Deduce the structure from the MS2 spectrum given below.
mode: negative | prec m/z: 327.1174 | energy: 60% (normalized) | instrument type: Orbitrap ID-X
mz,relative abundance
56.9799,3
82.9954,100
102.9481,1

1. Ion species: [M-H]-
2. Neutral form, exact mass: 328.1245
3. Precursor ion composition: C18H19N2O2S-
4. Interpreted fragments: 82.9954 C4H3S-
5. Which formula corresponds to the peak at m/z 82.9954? C4H3S-
6. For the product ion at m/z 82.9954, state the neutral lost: C14H16N2O2
7. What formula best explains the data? C18H20N2O2S
8. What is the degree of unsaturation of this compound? 10
9. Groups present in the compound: amide; benzene ring; piperidine; thiophene
10. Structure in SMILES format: CC1CCN(C(=O)c2cccc(NC(=O)c3cccs3)c2)CC1
11. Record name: N-{3-[(4-methylpiperidin-1-yl)carbonyl]phenyl}thiophene-2-carboxamide
